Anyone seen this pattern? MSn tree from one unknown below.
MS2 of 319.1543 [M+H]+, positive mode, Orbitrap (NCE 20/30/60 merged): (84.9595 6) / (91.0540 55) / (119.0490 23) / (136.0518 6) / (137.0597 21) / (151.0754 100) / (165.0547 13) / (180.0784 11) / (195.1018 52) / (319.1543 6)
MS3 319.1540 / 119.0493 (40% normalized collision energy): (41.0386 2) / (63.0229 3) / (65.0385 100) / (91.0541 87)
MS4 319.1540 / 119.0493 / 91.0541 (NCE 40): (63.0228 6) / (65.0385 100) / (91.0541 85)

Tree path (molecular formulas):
C18H23O5+, minus C10H16O4 gives C8H7O+, minus CO gives C7H7+
{"formula": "C18H22O5", "smiles": "c1c(CCc2cc(OC)c(OC)c(OC)c2)ccc(OC)c1O", "name": "Erianin"}
